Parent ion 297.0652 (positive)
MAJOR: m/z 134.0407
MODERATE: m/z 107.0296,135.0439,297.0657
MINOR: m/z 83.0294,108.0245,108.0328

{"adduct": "[M+H]+", "candidate_formulas": "C14H8F4N2O (+2.2 ppm), C13H14Cl2N4 (-5.5 ppm), C16H9FN2O3 (-6.1 ppm), C10H17ClN2O4S (-6.2 ppm); 61 CHNOPSFCl formulas within 10 ppm", "formula": "C14H8F4N2O", "name": "3-fluoro-4-{[2-oxo-5-(trifluoromethyl)-1,2-dihydropyridin-1-yl]methyl}benzonitrile", "smiles": "c1cc(C#N)cc(F)c1Cn1cc(C(F)(F)F)ccc1=O", "instrument": "Bruker timsTOF Pro 2", "collision_energy": "stepped 20/40/60 eV", "ccs": "163.9"}
